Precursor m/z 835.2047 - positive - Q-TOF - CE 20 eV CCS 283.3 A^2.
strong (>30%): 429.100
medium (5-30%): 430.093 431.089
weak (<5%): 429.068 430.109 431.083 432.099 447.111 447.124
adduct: [2M+Na]+
neutral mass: 406.1075
formula: C19H17F3N4OS
